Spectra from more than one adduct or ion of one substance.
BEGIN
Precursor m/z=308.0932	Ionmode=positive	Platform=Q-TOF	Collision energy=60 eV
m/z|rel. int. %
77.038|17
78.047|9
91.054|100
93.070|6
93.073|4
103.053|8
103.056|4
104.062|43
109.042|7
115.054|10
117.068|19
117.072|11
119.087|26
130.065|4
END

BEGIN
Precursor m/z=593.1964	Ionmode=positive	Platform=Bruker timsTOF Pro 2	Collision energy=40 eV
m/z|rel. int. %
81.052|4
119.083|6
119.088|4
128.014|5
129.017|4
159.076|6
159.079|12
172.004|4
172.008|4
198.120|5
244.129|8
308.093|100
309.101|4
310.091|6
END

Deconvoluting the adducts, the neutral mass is 285.1040 from 308.0932 as [M+Na]+; 285.1036 from 593.1964 as [2M+Na]+.
- Molecular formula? C13H19NO4S
- Which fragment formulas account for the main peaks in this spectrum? from the [2M+Na]+ precursor, 308.093 C13H19NNaO4S+; 172.004 C4H7NNaO3S+
- 2D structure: c1(CS(=O)(=O)N(C)C(C)C(=O)O)ccc(CC)cc1
- Assigned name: 2-[N-methyl(4-ethylphenyl)methanesulfonamido]propanoic acid
